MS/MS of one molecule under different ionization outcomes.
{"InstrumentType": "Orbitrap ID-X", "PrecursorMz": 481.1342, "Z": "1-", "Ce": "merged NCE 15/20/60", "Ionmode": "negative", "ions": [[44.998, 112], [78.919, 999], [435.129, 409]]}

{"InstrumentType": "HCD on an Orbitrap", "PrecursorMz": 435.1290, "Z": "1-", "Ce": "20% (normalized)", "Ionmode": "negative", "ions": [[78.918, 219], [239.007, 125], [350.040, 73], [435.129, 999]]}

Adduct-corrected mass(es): 436.1360 from 481.1342 as [M+HCOO]-, 436.1363 from 435.1290 as [M-H]-.
1. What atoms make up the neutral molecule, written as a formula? C21H29BrN2O3
2. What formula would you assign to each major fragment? from the [M+HCOO]- precursor, 435.129 C21H28BrN2O3-, 78.919 Br-
3. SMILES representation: C1C(C(=O)NCC2(c3ccc(Br)cc3)CCOCC2)CC(=O)N1CC(C)C
